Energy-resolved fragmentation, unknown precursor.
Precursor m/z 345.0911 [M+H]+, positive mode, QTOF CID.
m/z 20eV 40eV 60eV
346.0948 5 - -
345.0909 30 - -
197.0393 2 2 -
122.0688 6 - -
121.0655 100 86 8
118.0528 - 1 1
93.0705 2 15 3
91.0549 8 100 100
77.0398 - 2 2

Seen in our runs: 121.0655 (C8H9O+) tops the low-energy scan, 91.0549 (C7H7+) tops the high-energy scan.
fragments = 121.0655 C8H9O+, 93.0705 C7H9+, 91.0549 C7H7+
formula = C17H16N2O4S
smiles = C(c1nc(-c2ccc(S(C)(=O)=O)cc2)no1)c1ccccc1OC
